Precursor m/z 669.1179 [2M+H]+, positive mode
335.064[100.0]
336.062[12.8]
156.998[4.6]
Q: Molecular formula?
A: C13H16ClFN2O3S
Q: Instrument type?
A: Bruker timsTOF Pro 2
Q: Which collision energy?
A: 20 eV
Q: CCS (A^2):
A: 231.3
